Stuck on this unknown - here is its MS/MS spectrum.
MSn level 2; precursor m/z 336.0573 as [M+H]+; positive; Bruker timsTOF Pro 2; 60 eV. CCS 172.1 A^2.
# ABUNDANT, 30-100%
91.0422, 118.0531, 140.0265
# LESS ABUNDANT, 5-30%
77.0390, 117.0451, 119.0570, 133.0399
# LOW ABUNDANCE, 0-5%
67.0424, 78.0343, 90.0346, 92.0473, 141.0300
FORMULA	C15H14ClN3O2S
SMILES	CCN(c1ccccc1Cl)S(=O)(=O)c1c[nH]c2ncccc12
